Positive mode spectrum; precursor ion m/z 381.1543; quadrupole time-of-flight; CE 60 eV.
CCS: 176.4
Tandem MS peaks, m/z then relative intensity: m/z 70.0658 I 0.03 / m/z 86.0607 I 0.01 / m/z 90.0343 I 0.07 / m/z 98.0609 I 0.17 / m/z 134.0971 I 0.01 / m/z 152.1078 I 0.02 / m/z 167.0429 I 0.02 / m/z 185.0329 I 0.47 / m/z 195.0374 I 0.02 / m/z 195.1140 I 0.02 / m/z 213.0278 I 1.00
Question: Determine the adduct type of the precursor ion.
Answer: [M+H]+
Question: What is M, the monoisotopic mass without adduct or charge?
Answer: 380.1460
Question: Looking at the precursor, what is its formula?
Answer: C18H20F3N4O2+
Question: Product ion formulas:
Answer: 213.0278 C9H4F3N2O+, 185.0329 C8H4F3N2+, 98.0609 C5H8NO+, 90.0343 C6H4N+
Question: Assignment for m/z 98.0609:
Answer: C5H8NO+
Question: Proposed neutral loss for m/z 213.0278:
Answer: C9H16N2O
Question: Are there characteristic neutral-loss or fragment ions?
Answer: 70.0658 = pyrrolinium (proline/pyrrolidine immonium)
Question: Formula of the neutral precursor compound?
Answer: C18H19F3N4O2
Question: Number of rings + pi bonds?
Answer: 10
Question: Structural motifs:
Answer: amide, lactam, pyridine, pyrrolidine, imidazole, trifluoromethyl
Question: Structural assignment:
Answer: FC(F)(F)c1nc2ccccn2c1C(=O)N1CCC(CN2CCCC2=O)C1
